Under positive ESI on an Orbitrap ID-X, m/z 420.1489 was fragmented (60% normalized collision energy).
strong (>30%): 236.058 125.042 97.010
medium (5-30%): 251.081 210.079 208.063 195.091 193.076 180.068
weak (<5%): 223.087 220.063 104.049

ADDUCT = [M+H]+
FORMULA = C22H21N5O2S
SMILES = CCC(NC(=O)c1nnn(-c2ccccc2OC)c1-c1ccccn1)c1cccs1
